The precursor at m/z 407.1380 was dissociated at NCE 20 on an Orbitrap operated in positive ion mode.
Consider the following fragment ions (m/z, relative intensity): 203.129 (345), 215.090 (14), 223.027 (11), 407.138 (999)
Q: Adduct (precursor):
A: [M+H]+
Q: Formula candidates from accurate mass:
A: C21H19ClN6O (-0.4 ppm), C17H30Cl2F2O2S (-1.1 ppm), C18H25ClF2N2O2S (+3.4 ppm); 92 CHNOPSFCl formulas within 5 ppm
Q: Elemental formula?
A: C21H19ClN6O
Q: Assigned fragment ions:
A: 203.129 C11H15N4+
Q: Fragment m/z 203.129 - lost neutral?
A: C10H5ClN2O
Q: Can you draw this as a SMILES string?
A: c1(C(=O)N2CCCC(c3nnc4ccccn34)C2)cc(-c2ccc(Cl)cc2)n[nH]1
